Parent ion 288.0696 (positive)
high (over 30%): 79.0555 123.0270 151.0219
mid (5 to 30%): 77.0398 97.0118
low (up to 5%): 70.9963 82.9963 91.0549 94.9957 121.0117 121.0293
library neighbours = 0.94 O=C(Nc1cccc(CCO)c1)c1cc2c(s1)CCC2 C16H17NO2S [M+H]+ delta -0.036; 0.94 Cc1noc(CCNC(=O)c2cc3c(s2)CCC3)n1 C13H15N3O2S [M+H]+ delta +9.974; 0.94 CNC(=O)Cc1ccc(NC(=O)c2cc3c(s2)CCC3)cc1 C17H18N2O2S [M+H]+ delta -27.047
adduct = [M+H]+
formula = C15H13NO3S
fragments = 151.0219 C8H7OS+, 123.0270 C7H7S+, 97.0118 C5H5S+, 79.0555 C6H7+, 77.0398 C6H5+
name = 3-{4H,5H,6H-cyclopenta[b]thiophene-2-amido}benzoic acid
smiles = O=C(O)c1cccc(NC(=O)c2cc3c(s2)CCC3)c1
instrument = Bruker timsTOF Pro 2
collision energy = 60 eV
ccs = 169.4
